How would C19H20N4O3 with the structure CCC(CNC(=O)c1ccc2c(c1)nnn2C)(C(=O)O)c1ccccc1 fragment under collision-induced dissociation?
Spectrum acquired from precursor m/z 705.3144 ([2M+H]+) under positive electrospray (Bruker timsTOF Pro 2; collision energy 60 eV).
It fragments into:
strong (>30%): 160.0512
medium (5-30%): 132.0447 178.0613 189.0773 307.1553 353.1620
Ion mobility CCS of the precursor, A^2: 255.0
